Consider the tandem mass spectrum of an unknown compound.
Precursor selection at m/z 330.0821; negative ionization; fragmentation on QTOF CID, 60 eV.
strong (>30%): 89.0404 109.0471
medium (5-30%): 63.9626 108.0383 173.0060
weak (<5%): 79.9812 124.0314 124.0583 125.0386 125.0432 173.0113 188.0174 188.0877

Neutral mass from [M-H]-: 330.0821 + 1.0073 = 331.0894 Da.
Of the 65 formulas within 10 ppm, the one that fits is C14H18FNO5S (+1.2 ppm, RDBE 6).
Interpretation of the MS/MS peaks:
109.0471 C7H6F-, loss of C7H11NO5S
108.0383 C7H5F-, loss of C7H12NO5S
63.9626 O2S-, loss of C14H17FNO3
Q: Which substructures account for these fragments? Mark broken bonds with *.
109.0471 *c1cc(C)cc(F)c1
108.0383 *c1cc(C)cc(F)c1
Everything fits COCC1(C(=O)O)CCCN1S(=O)(=O)c1cc(C)cc(F)c1, a C14H18FNO5S molecule.
